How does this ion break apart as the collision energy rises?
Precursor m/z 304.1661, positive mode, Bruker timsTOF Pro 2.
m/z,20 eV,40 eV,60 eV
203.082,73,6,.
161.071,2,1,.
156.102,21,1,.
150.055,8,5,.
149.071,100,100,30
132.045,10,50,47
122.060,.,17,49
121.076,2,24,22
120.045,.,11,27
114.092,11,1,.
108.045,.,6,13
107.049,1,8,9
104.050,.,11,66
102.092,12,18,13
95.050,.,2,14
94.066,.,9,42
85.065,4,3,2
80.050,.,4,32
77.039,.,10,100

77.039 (C6H5+) becomes the base peak at high energy, while 149.071 (C8H9N2O+) holds that role at low energy.
Q: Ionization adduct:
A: [M+H]+
Q: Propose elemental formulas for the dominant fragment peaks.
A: 203.082 C11H11N2O2+, 149.071 C8H9N2O+, 114.092 C6H12NO+, 102.092 C5H12NO+, 95.050 C6H7O+, 94.066 C6H8N+, 80.050 C5H6N+, 77.039 C6H5+
Q: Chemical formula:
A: C16H21N3O3
Q: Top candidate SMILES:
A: o1nc(COc2ccccc2)nc1CCNC(=O)C(C)(C)C
Q: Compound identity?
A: 2,2-dimethyl-N-{2-[3-(phenoxymethyl)-1,2,4-oxadiazol-5-yl]ethyl}propanamide
